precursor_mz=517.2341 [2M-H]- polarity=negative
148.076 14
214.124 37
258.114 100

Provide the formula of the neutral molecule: C15H17NO3. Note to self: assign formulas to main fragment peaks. 258.114 C15H16NO3-, 214.124 C14H16NO-, 148.076 C9H10NO-. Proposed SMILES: O=C(CC1C=CCC1)NCc1cccc(C(=O)O)c1. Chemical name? 3-{[2-(cyclopent-2-en-1-yl)acetamido]methyl}benzoic acid. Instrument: Bruker timsTOF Pro 2. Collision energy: 40 eV. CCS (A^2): 226.4.
